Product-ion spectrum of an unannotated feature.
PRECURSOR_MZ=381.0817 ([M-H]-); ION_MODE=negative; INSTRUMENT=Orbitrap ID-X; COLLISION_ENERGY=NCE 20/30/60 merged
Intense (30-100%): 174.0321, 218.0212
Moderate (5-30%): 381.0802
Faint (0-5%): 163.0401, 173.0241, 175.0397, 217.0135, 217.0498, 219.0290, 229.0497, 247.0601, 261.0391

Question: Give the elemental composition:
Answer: C17H18O10
Question: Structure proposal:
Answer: Oc1cccc2c(O)cc(C(=O)O)c(OC3OC(CO)C(O)C(O)C3O)c12
